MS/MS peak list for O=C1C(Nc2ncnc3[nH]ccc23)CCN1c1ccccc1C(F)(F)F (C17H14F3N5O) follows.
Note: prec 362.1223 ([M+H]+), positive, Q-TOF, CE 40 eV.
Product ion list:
strong (>30%): 161.083 [C8H9N4+]
medium (5-30%): 154.047 174.053 [C8H7F3N+] 302.105 [C17H12N5O+] 173.083 [C9H9N4+] 274.109
weak (<5%): 362.123 [C17H15F3N5O+] 134.072 118.041 127.036 [C7H5F2+] 135.067 180.063 171.067 201.078 [C10H9N4O+] 208.057 [C11H8F2NO+]
